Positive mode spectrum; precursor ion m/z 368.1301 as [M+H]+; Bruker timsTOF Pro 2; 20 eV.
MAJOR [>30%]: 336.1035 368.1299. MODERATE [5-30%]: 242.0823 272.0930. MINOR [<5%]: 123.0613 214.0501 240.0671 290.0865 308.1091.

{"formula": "C21H18FNO4", "fragments": "336.1035 C20H15FNO3+; 272.0930 C15H14NO4+", "neutral_losses": "CH4O (methanol) to 336.1035", "smiles": "COCCN1C(=O)c2oc3ccc(C)cc3c(=O)c2C1c1ccc(F)cc1", "name": "1-(4-fluorophenyl)-2-(2-methoxyethyl)-7-methyl-1H,2H,3H,9H-chromeno[2,3-c]pyrrole-3,9-dione"}
